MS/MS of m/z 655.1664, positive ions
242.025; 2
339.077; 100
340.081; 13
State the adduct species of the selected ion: [2M+Na]+. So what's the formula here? C16H16N2O3S. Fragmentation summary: 339.077 C16H16N2NaO3S+. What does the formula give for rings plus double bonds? 10. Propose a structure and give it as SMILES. Cc1ccccc1-c1nc(C(=O)N(CC(=O)O)C2CC2)cs1. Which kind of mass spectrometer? Bruker timsTOF Pro 2. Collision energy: 20 eV. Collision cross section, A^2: 238.3.
